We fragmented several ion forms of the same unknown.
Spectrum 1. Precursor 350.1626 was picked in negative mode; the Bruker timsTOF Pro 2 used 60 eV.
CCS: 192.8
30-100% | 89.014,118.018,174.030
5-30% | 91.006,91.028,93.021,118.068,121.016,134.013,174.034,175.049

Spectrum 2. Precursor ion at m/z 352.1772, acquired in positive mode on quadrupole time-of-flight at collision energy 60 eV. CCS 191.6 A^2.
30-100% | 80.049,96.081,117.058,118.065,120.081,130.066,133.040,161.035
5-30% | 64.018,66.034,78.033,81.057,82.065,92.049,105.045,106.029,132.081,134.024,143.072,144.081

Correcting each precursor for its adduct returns 351.1699 from 350.1626 as [M-H]-; 351.1699 from 352.1772 as [M+H]+.
FORMULA: C19H21N5O2
FRAGMENTS: from the [M+H]+ precursor, 161.035 C8H5N2O2+, 133.040 C7H5N2O+, 120.081 C8H10N+, 96.081 C6H10N+, 80.049 C5H6N+
SMILES: Cc1noc2ncc(C(=O)NCC3CCN(C)C3c3cccnc3)cc12
